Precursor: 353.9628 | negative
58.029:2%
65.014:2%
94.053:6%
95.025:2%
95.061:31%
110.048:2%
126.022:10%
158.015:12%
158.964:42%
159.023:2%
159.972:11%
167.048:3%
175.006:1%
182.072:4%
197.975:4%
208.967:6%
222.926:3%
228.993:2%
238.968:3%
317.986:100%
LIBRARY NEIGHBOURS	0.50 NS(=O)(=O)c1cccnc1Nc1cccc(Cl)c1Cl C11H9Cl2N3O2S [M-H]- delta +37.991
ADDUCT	[M+Cl]-
NEUTRAL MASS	318.9949
FORMULA	C11H11Cl2N3O2S
PRECURSOR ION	C11H11Cl3N3O2S-
SMILES	Clc1ccc(NS(=O)(=O)c2cn(C)nc2C)cc1Cl
NAME	N-(3,4-dichlorophenyl)-1,3-dimethyl-1H-pyrazole-4-sulfonamide
INSTRUMENT	Orbitrap ID-X, MSn scans merged into one pseudo-MS2
COLLISION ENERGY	stepped or merged NCE 20/30/40/60
